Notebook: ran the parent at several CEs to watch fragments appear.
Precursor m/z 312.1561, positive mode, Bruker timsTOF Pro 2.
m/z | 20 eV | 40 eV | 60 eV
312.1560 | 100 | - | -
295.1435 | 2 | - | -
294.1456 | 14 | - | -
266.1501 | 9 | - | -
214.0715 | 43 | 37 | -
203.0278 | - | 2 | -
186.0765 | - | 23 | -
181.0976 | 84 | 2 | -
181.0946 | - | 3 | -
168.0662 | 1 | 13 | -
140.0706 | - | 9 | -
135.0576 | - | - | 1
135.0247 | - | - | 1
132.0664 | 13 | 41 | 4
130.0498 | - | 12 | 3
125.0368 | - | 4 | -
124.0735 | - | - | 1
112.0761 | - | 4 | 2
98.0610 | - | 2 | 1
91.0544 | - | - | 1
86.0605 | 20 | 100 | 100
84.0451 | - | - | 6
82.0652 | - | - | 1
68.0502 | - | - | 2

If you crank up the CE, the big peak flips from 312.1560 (C14H22N3O5+) to 86.0605 (C4H8NO+).
1. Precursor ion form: [M+H]+
2. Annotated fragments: 294.1456 C14H20N3O4+; 186.0765 C8H12NO4+; 181.0976 C9H13N2O2+; 168.0662 C8H10NO3+; 132.0664 C5H10NO3+; 130.0498 C5H8NO3+; 86.0605 C4H8NO+
3. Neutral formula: C14H21N3O5
4. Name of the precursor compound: 4-[3-(3-tert-butyl-1,2,4-oxadiazol-5-yl)propanoyl]morpholine-3-carboxylic acid
5. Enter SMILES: CC(C)(C)c1noc(CCC(=O)N2CCOCC2C(=O)O)n1
